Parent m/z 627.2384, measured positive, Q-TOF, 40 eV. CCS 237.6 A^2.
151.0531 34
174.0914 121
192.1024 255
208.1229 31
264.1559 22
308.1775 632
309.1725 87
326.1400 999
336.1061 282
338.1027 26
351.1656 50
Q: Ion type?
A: [2M+H]+
Q: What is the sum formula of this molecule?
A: C15H20FNO3S
Q: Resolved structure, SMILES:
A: Cc1cc(F)cc(C)c1C(=O)NCC1CCCCS1(=O)=O
